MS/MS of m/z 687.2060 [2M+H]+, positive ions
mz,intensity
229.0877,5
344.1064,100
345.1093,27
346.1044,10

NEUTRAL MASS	343.0991
FORMULA	C17H17N3O3S
FRAGMENTS	344.1064 C17H18N3O3S+
INSTRUMENT	Bruker timsTOF Pro 2
COLLISION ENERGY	40 eV
CCS	243.9
